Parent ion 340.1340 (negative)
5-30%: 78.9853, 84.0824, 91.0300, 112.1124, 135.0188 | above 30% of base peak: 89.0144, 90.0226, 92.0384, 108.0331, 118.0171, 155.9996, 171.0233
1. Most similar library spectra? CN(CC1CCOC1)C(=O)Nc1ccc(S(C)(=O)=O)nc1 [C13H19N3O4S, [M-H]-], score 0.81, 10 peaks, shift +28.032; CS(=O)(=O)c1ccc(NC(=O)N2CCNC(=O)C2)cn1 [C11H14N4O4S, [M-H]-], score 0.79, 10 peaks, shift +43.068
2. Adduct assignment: [M-H]-
3. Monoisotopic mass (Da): 341.1409
4. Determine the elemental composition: C15H23N3O4S
5. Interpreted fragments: 171.0233 C6H7N2O2S-; 155.9996 C5H4N2O2S-; 118.0171 C6H2N2O-; 112.1124 C7H14N-; 108.0331 C5H4N2O-; 92.0384 C5H4N2-; 90.0226 C5H2N2-; 89.0144 C5HN2-
6. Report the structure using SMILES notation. CC(C)C1CN(C(=O)Nc2ccc(S(C)(=O)=O)nc2)CCCO1
7. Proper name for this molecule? N-(6-methanesulfonylpyridin-3-yl)-2-(propan-2-yl)-1,4-oxazepane-4-carboxamide
8. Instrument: Bruker timsTOF Pro 2
9. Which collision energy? 60 eV
10. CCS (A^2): 186.3
